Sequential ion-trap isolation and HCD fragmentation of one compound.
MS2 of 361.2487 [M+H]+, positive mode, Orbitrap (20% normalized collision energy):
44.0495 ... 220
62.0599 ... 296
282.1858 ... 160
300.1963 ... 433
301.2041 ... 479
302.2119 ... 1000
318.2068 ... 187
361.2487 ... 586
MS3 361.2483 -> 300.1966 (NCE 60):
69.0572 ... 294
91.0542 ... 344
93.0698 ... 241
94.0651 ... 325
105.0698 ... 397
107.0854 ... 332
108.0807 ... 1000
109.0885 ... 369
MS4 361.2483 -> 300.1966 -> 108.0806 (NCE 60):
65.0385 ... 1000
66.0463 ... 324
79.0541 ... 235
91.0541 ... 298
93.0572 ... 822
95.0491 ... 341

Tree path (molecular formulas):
C21H33N2O3+ -(C2H7NO)-> C19H26NO2+ -(C12H16O2)-> C7H10N+
{"formula": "C21H32N2O3", "name": "Istaroxime", "smiles": "CC12CCC3C(CC(=O)C4CC(=NOCCN)CCC43C)C1CCC2=O"}
